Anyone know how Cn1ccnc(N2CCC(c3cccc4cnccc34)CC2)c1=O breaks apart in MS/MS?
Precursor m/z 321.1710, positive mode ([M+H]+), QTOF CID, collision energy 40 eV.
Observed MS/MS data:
major (>30%) at m/z 138.0669 [C6H8N3O+]	170.0972 [C12H12N+].
moderate (5-30%) at m/z 111.0560 [C5H7N2O+]	136.0514 [C6H6N3O+]	156.0819 [C11H10N+]	164.0827 [C8H10N3O+]	167.0741 [C12H9N+]	168.0815 [C12H10N+]	321.1716 [C19H21N4O+].
minor (<5%) at m/z 154.0661 [C11H8N+]	181.0886 [C13H11N+]	196.1132 [C14H14N+].
Ion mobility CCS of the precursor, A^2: 184.6
